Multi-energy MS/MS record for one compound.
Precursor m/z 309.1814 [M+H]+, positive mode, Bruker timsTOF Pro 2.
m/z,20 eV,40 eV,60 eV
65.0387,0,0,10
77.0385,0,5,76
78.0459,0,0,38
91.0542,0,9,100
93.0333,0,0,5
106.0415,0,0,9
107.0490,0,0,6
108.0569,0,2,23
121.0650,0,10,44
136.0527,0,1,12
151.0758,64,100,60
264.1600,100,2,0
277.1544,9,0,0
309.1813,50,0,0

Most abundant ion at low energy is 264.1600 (C15H22NO3+); at high energy it is 91.0542 (C7H7+).
{"formula": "C16H24N2O4", "smiles": "COCC1(C(N)=O)CCCN1Cc1cc(OC)cc(OC)c1", "name": "1-[(3,5-dimethoxyphenyl)methyl]-2-(methoxymethyl)pyrrolidine-2-carboxamide"}
